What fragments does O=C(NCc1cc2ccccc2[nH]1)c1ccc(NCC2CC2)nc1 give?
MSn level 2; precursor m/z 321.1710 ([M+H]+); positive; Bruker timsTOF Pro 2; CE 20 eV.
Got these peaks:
S, 30-100%: [130.0656, 192.1137, 321.1721]
M, 5-30%: [121.0399, 175.0872, 184.1126]
W, 0-5%: [138.0670, 204.1137, 267.1252, 279.1252]
CCS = 192.3
